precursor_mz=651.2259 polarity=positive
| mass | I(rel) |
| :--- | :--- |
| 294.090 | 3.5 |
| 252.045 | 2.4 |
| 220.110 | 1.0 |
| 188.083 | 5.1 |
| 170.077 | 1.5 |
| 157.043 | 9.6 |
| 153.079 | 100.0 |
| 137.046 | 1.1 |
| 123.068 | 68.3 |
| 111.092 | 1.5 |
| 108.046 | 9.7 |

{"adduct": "[2M+H]+", "neutral_mass": "325.1096", "formula": "C14H19N3O4S", "fragments": "157.043 C6H9N2OS+, 108.046 C6H6NO+", "smiles": "c1(S(=O)(=O)Nc2ccc(OCOC)cc2)cn(C(C)C)cn1", "name": "N-[4-(methoxymethoxy)phenyl]-1-(propan-2-yl)-1H-imidazole-4-sulfonamide", "instrument": "Bruker timsTOF Pro 2", "collision_energy": "60 eV", "ccs": "241.6"}
